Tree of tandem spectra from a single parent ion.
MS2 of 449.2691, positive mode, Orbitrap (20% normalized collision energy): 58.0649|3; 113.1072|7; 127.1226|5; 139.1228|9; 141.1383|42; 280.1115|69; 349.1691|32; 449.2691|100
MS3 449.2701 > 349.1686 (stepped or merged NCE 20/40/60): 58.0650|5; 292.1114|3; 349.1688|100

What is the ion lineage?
C22H37N6O2S+ -(C5H12N2)-> C17H25N4O2S+
1. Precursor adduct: [M+H]+
2. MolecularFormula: C22H36N6O2S
3. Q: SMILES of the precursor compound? CCOC(=O)c1sc2nc(CN(C)C)nc(N(C)CCCN3CCN(C)CC3)c2c1C
